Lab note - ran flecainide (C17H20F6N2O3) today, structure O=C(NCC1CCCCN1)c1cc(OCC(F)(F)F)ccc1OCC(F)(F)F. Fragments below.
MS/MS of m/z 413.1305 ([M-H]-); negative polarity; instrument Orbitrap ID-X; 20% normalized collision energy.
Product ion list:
373.117 : 14.3 "C17H17F4N2O3-";
353.110 : 26.6 "C15H15F6N2O-";
313.098 : 4.7 "C12H14F5N2O2-";
290.106 : 84.4;
270.100 : 100.0;
199.088 : 4.0 "C12H11N2O-"
